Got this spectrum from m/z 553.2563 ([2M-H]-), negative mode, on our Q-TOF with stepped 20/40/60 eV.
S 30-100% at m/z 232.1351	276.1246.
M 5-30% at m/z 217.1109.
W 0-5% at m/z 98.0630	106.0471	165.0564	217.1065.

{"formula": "C15H19NO4", "fragments": "276.1246 C15H18NO4-; 232.1351 C14H18NO2-; 217.1109 C13H15NO2-", "smiles": "COc1cc(C(=O)O)ccc1CCNC(=O)C1CCC1"}
